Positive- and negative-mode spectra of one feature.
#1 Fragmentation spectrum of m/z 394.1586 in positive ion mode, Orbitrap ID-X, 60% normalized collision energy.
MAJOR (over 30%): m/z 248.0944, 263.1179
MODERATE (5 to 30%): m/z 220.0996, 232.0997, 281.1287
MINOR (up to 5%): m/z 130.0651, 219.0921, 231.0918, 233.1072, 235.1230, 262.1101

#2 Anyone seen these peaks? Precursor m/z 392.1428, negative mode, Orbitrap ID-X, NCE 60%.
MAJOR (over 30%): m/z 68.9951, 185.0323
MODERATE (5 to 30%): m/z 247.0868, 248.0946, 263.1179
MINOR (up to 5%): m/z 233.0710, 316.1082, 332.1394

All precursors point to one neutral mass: 393.1513 from 394.1586 as [M+H]+, 393.1501 from 392.1428 as [M-H]-.
Formula	C22H23N3O2S
Fragments	from the [M-H]- precursor, 332.1394 C20H18N3O2-; 263.1179 C17H15N2O-; 248.0946 C16H12N2O-; 247.0868 C16H11N2O-
Smiles	COc1cccc(Nc2cc(C(=O)N3CCSCC3)nc3ccc(C)cc23)c1
Name	N-(3-METHOXYPHENYL)-6-METHYL-2-(THIOMORPHOLINE-4-CARBONYL)QUINOLIN-4-AMINE
